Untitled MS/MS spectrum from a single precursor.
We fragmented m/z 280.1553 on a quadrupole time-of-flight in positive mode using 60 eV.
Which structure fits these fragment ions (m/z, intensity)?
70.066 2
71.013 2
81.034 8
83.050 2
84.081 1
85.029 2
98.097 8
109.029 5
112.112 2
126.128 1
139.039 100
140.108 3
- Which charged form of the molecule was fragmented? [M+H]+
- Uncharged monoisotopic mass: 279.1471
- What's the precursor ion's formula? C15H22NO4+
- Assign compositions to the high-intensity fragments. 139.039 C7H7O3+; 109.029 C6H5O2+; 98.097 C6H12N+; 81.034 C5H5O+
- Fragment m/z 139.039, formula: C7H7O3+
- Proposed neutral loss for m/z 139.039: C8H15NO
- Formula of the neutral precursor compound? C15H21NO4
- Equivalents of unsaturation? 6
- Which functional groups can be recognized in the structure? amide; piperidine
- Please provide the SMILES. Cc1cc(=O)c(OCC(=O)N2CC(C)CC(C)C2)co1
